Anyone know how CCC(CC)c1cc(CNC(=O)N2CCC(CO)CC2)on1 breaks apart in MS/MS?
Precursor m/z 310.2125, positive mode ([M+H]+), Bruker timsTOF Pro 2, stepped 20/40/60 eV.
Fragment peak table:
69.070 3
79.055 5
81.070 12
82.029 3
82.065 3
98.097 11
99.081 6
116.107 28
124.076 3
125.035 7
142.087 100
169.134 3
195.114 2
240.135 5
310.213 17
Collision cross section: 182.3
